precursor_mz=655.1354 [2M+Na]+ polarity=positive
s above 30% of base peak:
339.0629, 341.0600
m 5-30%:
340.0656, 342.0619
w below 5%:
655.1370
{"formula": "C15H13ClN4O2", "precursor_ion": "C30H26Cl2N8NaO4+", "instrument": "Bruker timsTOF Pro 2", "collision_energy": "stepped 20/40/60 eV", "ccs": "232.4"}
